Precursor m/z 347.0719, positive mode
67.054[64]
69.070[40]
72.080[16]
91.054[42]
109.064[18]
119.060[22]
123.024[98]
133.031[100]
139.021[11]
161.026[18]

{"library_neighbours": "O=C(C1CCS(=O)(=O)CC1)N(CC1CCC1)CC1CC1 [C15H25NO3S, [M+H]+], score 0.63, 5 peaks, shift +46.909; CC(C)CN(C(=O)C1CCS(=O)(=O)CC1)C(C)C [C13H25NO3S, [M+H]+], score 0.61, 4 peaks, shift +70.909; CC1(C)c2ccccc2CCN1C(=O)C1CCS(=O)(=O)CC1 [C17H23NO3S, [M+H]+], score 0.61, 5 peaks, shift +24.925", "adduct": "[M+H]+", "candidate_formulas": "C11H20FO7PS (-1.5 ppm), C15H15N4O2PS (-2.1 ppm), C8H14Cl2F2N8O (+3.0 ppm), C13H18N2O5S2 (-3.2 ppm); 58 CHNOPSFCl formulas within 5 ppm", "formula": "C13H18N2O5S2", "fragments": "133.031 C5H9O2S+; 91.054 C7H7+; 67.054 C5H7+", "smiles": "O=S1(=O)CCC(CC(=O)NNS(=O)(=O)c2ccc(C)cc2)C1", "name": "N'-[(1,1-dioxidotetrahydro-3-thienyl)acetyl]-4-methylbenzenesulfonohydrazide", "instrument": "Orbitrap ID-X", "collision_energy": "60% (normalized)"}
